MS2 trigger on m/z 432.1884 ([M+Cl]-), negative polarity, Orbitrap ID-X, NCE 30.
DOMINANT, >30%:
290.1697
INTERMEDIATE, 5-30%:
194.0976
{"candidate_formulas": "C23H31N3OS (+0.5 ppm), C15H27N9O4 (+1.0 ppm), C20H32FN3O2S (-2.3 ppm), C10H27F4N9O3 (+4.3 ppm), C14H31N5O8 (+4.4 ppm); 28 CHNOPSFCl formulas within 5 ppm", "formula": "C23H31N3OS", "smiles": "CN(C)C1CCCCC1NC(=S)NC(c1ccccc1)C(O)c1ccccc1"}
